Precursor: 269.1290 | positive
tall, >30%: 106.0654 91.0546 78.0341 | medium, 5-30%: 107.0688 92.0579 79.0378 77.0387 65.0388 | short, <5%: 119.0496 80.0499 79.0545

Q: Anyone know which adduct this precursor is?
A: [M+H]+
Q: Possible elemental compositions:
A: C16H16N2O2 (+2.0 ppm), C14H21O3P (-4.1 ppm), C15H21ClO2 (-4.8 ppm), C11H16F4N2O (+6.9 ppm), C12H22ClFO3 (-9.1 ppm); 19 CHNOPSFCl formulas within 10 ppm
Q: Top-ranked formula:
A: C16H16N2O2
Q: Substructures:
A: amide; benzene ring; pyridine
Q: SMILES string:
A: CC(NC(=O)C1Cc2ccccc2O1)c1ccccn1
Q: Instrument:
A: Bruker timsTOF Pro 2
Q: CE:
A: 60 eV
Q: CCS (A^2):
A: 162.0
